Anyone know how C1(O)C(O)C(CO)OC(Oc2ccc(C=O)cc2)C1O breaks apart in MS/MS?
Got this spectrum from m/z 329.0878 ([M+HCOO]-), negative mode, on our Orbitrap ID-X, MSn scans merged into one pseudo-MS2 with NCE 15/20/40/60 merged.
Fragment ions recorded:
41.0030  27
91.0188  32
92.0265  379
93.0344  57
120.0215  75
121.0292  999
